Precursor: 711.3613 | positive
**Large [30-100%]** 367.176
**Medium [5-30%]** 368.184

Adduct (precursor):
[2M+Na]+
What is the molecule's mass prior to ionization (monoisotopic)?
344.1848
Formula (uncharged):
C18H24N4O3
Instrument:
Bruker timsTOF Pro 2
Collision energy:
40 eV
Collision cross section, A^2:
252.5
